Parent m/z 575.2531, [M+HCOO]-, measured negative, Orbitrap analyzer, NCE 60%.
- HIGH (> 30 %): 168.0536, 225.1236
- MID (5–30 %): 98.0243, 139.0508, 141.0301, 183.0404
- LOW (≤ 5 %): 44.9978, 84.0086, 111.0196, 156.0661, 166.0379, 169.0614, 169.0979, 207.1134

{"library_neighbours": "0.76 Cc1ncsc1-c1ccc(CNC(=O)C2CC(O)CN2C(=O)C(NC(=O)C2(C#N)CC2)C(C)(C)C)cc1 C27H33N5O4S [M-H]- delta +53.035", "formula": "C27H38N4O5S", "name": "(S,R,S)-AHPC-Boc", "smiles": "n1csc(-c2ccc(CNC(=O)C3CC(O)CN3C(=O)C(NC(=O)OC(C)(C)C)C(C)(C)C)cc2)c1C"}
